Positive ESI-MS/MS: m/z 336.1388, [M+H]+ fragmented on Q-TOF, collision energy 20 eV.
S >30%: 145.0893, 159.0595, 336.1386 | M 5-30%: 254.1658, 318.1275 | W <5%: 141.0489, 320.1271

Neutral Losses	H2O (water) to 318.1275
Formula	C16H21N3O3S
Groups	alcohol; sulfonamide; benzene ring; imidazole
Name	(2-{[1-(propan-2-yl)-1H-imidazol-4-yl]sulfonyl}-1,2,3,4-tetrahydroisoquinolin-1-yl)methanol
Smiles	CC(C)n1cnc(S(=O)(=O)N2CCc3ccccc3C2CO)c1
